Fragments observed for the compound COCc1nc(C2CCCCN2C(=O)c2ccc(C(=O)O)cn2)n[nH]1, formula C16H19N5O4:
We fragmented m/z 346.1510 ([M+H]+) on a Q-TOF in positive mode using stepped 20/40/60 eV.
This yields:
'78.0348','0.04' '84.0817','0.07' '107.0611','0.03' '122.0244','0.69' '136.0886','0.06' '140.0348','0.08' '148.0878','0.42' '150.0196','0.19' '179.0458','0.05' '219.0774','0.06'
'233.0927','0.37' '245.0937','0.07' '263.0780','0.04' '286.1196','0.18' '314.1252','0.25' '346.1517','1.00'
CCS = 182.6
